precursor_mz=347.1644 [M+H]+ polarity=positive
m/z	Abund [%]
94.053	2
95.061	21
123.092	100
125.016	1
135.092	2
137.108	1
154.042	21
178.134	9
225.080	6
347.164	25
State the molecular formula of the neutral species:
C18H23ClN4O
Major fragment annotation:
225.080 C11H14ClN2O+; 178.134 C10H16N3+; 154.042 C8H9ClN+; 123.092 C7H11N2+; 95.061 C5H7N2+
Which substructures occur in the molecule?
amide, tertiary amine, benzene ring, imidazole, aryl chloride
Predicted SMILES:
CCn1cnc2c1CCN(C(C)C(=O)Nc1cccc(Cl)c1C)C2
Which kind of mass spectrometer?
Bruker timsTOF Pro 2
Which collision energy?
stepped 20/40/60 eV
CCS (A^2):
182.2
